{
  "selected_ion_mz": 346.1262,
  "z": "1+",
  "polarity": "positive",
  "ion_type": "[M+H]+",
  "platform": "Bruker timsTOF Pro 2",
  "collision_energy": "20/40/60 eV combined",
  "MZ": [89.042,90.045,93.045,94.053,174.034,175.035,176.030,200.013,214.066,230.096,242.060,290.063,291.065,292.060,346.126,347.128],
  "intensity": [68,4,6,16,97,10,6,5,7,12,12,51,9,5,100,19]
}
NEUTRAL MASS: 345.1181
PRECURSOR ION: C14H24N3O3S2+
FRAGMENTS: 290.063 C10H16N3O3S2+, 242.060 C9H12N3O3S+, 230.096 C9H16N3O2S+, 214.066 C8H12N3O2S+, 200.013 C6H6N3O3S+, 94.053 C5H6N2+, 93.045 C5H5N2+, 89.042 C4H9S+
FORMULA: C14H23N3O3S2
NAME: N-[5-(tert-butylsulfamoyl)pyridin-2-yl]-2-(methylsulfanyl)butanamide
SMILES: CCC(SC)C(=O)Nc1ccc(S(=O)(=O)NC(C)(C)C)cn1
